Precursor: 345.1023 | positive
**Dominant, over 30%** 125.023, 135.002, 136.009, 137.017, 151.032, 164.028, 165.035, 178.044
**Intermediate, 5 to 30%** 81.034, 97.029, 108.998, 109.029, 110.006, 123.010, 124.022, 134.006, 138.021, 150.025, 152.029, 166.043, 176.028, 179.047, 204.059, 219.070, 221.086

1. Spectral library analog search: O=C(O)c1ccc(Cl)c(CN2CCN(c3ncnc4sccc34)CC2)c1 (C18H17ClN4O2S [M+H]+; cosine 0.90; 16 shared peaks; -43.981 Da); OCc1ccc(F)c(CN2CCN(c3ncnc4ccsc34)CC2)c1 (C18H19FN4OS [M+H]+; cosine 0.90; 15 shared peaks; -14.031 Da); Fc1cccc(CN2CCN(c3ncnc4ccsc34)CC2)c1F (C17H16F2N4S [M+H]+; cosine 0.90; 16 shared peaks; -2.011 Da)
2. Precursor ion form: [M+H]+
3. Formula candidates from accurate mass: C12H19ClF2N2O5 (-0.1 ppm), C18H17ClF4 (-1.4 ppm), C13H23ClFO5P (-1.6 ppm), C16H16N4O3S (+2.1 ppm); 95 CHNOPSFCl formulas within 10 ppm
4. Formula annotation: C16H16N4O3S
5. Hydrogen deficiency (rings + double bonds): 11
6. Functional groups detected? carboxylic acid; tertiary amine; piperazine; furan; thiophene; pyrimidine
7. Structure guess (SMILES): O=C(O)c1occc1CN1CCN(c2ncnc3ccsc23)CC1
8. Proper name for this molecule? 3-[(4-{thieno[3,2-d]pyrimidin-4-yl}piperazin-1-yl)methyl]furan-2-carboxylic acid
9. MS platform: Bruker timsTOF Pro 2
10. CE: 60 eV
11. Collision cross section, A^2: 180.8
